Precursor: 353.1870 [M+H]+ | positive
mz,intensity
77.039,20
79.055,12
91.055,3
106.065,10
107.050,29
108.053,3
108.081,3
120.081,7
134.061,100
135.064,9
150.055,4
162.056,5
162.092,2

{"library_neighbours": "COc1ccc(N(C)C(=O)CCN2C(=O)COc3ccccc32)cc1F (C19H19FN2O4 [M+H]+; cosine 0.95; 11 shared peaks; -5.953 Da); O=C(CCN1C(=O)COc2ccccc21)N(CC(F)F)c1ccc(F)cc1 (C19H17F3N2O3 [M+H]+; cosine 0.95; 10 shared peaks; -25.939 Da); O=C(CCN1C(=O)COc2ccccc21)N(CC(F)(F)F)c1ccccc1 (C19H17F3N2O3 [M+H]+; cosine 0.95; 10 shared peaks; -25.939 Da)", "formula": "C21H24N2O3", "fragments": "134.061 C8H8NO+, 107.050 C7H7O+, 77.039 C6H5+", "smiles": "CC(C)c1ccc(N(C)C(=O)CCN2C(=O)COc3ccccc32)cc1", "instrument": "Bruker timsTOF Pro 2", "collision_energy": "60 eV", "ccs": "189.0"}
